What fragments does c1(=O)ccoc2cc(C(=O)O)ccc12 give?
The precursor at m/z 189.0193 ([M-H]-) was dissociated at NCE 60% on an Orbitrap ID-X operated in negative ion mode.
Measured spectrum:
(68.998, 33); (75.024, 34); (89.040, 100); (101.040, 29); (117.035, 26); (145.030, 25)
